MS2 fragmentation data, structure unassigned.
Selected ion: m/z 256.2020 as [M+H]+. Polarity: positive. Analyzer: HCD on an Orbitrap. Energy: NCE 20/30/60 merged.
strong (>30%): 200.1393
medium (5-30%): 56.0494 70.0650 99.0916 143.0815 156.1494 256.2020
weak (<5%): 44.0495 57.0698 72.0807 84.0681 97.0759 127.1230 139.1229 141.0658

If [M+H]+ is correct, the neutral compound is 256.2020 - 1.0073 = 255.1947 Da.
Note: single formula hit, C13H25N3O2, err +0.2 ppm, RDBE 3 (window 5 ppm).
Diagnostic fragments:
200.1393 C9H18N3O2+, loss of butene (C4H8)
156.1494 C8H18N3+, loss of a Boc group, as isobutene + CO2 (C5H8O2)
143.0815 C6H11N2O2+, loss of C7H15N
99.0916 C5H11N2+, loss of C8H15NO2
97.0759 C5H9N2+, loss of C8H17NO2
70.0650 C4H8N+, loss of C9H18N2O2
56.0494 C3H6N+, loss of C10H20N2O2
Explained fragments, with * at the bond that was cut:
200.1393 *OC(=O)N1CCN(CC2CNC2)CC1
156.1494 *N1CCN(CC2CNC2)CC1
143.0815 *CN1CCN(C(=O)O*)CC1
70.0650 *CC1CNC1
Formula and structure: C13H25N3O2; O=C(OC(C)(C)C)N1CCN(CC2CNC2)CC1
Some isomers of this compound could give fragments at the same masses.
